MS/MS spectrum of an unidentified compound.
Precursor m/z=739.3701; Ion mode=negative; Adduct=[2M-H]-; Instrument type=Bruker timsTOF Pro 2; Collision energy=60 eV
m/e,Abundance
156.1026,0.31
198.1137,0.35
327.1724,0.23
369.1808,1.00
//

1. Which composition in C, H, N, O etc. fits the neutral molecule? C21H26N2O4
2. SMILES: CC(=O)N1C=Cc2ccccc2C1CC(=O)N1CCCC(CCC(=O)O)C1
